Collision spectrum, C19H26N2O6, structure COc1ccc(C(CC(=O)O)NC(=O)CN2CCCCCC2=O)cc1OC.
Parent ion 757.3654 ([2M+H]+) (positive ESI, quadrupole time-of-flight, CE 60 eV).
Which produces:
154.087:100[C8H12NO2+] 126.092:78[C7H12NO+] 209.081:50[C11H13O4+] 167.071:46[C9H11O3+] 98.096:10[C6H12N+] 209.093:10[C10H13N2O3+] 211.087:3 139.070:2 168.079:2
